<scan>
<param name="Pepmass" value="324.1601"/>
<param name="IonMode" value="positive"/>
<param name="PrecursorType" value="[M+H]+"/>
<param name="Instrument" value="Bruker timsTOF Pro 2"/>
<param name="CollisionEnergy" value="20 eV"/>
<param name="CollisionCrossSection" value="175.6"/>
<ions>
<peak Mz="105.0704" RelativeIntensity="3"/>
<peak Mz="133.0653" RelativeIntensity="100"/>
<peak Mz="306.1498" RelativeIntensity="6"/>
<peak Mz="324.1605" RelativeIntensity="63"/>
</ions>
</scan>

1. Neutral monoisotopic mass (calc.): 323.1521
2. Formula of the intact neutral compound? C20H21NO3
3. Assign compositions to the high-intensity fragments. 306.1498 C20H20NO2+, 133.0653 C9H9O+, 105.0704 C8H9+
4. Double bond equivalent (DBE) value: 11
5. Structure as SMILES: Cc1cccc(C(=O)N2CC(C(=O)O)C(c3ccccc3)C2)c1C
